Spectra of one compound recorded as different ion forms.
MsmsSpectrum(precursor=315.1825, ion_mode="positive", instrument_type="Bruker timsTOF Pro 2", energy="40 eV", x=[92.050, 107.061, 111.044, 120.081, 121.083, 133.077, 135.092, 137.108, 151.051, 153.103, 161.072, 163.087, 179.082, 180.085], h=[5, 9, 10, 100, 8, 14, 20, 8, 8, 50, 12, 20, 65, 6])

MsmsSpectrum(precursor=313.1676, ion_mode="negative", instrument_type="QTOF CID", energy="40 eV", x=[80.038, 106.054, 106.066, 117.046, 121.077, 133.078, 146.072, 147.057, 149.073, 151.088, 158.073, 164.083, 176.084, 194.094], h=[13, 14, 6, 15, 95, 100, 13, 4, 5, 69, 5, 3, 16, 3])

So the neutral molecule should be 314.1752 from 315.1825 as [M+H]+; 314.1749 from 313.1676 as [M-H]-.
Molecular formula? C17H22N4O2
Give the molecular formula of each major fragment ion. from the [M+H]+ precursor, 179.082 C9H11N2O2+, 163.087 C9H11N2O+, 153.103 C8H13N2O+, 135.092 C8H11N2+, 120.081 C8H10N+
Annotation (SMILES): C(Cc1ncccc1C)NC(=O)C1CCCOC1c1ncc[nH]1
